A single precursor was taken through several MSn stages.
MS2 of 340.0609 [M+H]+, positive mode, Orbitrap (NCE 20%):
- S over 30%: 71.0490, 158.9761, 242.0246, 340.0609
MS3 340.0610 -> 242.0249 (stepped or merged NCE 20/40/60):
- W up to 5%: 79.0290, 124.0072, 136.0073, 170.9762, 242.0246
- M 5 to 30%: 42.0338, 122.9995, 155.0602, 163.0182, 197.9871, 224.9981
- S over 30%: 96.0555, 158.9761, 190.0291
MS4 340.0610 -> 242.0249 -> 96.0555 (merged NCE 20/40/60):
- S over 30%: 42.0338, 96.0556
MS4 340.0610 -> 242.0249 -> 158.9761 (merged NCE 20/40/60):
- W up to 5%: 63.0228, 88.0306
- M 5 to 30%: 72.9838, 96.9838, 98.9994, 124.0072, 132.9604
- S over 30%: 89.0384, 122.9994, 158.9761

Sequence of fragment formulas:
C15H16Cl2N3O2+ -(C5H6O2)-> C10H10Cl2N3+ -(C6H4Cl2)-> C4H6N3+
C15H16Cl2N3O2+ -(C5H6O2)-> C10H10Cl2N3+ -(C3H5N3)-> C7H5Cl2+
formula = C15H15Cl2N3O2
name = N-[1-(3,4-dichlorobenzyl)-1H-pyrazol-4-yl]tetrahydro-2-furancarboxamide
smiles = O=C(Nc1cnn(Cc2ccc(Cl)c(Cl)c2)c1)C1CCCO1
